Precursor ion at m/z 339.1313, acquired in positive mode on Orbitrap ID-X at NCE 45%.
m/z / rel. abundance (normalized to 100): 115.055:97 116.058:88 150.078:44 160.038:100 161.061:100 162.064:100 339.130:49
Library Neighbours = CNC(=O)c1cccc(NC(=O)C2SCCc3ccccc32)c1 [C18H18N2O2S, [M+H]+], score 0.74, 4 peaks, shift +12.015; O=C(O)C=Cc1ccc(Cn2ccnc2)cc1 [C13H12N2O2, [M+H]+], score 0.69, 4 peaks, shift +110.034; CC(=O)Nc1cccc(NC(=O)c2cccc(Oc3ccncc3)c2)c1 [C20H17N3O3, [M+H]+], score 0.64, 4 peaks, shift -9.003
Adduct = [M+Na]+
Candidate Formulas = C17H20N2O4 (-0.7 ppm), C14H24ClF3O2 (+1.2 ppm), C11H26Cl2N4O2 (-3.8 ppm); 23 CHNOPSFCl formulas within 5 ppm
Formula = C17H20N2O4
Smiles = Cc1ccccc1OCC(=O)NCCCNC(=O)c1ccco1
